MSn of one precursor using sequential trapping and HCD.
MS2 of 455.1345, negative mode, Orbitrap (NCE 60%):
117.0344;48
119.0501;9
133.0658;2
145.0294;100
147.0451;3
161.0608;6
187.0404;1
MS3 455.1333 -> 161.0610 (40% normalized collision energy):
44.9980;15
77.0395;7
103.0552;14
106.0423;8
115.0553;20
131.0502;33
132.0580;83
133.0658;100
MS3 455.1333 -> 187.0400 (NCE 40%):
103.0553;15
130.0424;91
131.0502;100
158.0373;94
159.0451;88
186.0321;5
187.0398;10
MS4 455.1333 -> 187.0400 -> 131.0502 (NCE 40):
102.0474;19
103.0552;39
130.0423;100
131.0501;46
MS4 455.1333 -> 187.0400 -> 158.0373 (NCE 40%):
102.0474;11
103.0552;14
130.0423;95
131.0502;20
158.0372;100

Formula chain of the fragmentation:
C24H23O9- -(C14H14O7)-> C10H9O2-
C24H23O9- -(C13H16O6)-> C11H7O3- -(C2O2)-> C9H7O-
C24H23O9- -(C13H16O6)-> C11H7O3- -(CHO)-> C10H6O2-
ADDUCT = [M-H]-
FORMULA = C24H24O9
SMILES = O=C(C=Cc1ccc(O)cc1)OCC1OC(OC(=O)C=Cc2ccccc2)C(O)C(O)C1O
